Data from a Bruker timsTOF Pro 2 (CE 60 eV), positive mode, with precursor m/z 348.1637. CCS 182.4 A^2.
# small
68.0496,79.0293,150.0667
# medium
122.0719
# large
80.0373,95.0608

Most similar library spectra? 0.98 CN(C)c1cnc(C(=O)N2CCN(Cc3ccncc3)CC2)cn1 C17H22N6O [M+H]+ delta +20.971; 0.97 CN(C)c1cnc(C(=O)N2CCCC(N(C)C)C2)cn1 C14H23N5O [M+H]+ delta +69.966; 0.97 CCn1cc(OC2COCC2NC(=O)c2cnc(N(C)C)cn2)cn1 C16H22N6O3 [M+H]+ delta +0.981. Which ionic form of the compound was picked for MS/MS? [M+H]+. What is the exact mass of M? 347.1558. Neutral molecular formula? C17H19F2N5O. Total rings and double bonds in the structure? 10. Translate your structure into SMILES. CN(C)c1cnc(C(=O)N2CCN(c3cccc(F)c3F)CC2)cn1.
